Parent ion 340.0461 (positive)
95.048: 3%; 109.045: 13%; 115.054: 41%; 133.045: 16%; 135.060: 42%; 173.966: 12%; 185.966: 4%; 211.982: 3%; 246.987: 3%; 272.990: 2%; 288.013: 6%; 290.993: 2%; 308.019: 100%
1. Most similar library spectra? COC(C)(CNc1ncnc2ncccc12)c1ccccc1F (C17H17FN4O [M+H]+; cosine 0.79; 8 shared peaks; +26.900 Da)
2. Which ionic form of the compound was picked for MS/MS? [M+H]+
3. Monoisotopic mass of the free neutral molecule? 339.0383
4. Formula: C14H15BrFN3O
5. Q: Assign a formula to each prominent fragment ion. 308.019 C13H12BrFN3+, 288.013 C13H11BrN3+, 185.966 C5H5BrN3+, 173.966 C4H5BrN3+, 135.060 C9H8F+, 133.045 C9H6F+, 115.054 C9H7+, 109.045 C7H6F+
6. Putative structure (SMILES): COC(C)(CNc1ncc(Br)cn1)c1ccccc1F
7. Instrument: Orbitrap ID-X, MSn scans merged into one pseudo-MS2
8. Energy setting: NCE 15/20/40/60 merged
